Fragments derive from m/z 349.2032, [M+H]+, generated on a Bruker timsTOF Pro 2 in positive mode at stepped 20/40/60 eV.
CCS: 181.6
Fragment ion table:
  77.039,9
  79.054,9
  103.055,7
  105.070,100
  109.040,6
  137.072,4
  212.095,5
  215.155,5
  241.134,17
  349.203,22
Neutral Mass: 348.1950
Precursor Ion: C21H25N4O+
Formula: C21H24N4O
Groups: amide; benzene ring; pyridine; pyrazole
Smiles: CCn1nc(C)cc1C(=O)N(Cc1ccccn1)Cc1ccccc1C
